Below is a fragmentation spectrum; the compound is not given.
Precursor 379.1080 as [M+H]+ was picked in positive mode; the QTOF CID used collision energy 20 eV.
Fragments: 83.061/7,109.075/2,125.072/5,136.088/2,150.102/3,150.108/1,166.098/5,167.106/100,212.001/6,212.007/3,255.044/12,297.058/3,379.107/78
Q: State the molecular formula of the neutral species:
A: C16H18N4O5S
Q: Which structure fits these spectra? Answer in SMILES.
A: Cn1cc(C2CN(S(=O)(=O)c3ccc4c(c3)NC(=O)CO4)CCO2)cn1
